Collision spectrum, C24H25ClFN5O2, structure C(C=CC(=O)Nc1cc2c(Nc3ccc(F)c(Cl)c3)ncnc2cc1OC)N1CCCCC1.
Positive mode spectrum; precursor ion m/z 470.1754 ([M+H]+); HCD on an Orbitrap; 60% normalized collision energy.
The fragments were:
- over 30%: 84.081 [C5H10N+] / 124.112 [C8H14N+] / 152.107 [C9H14NO+] / 304.052 / 319.075
- 5 to 30%: 69.033 [C4H5O+] / 96.044 [C5H6NO+] / 128.107
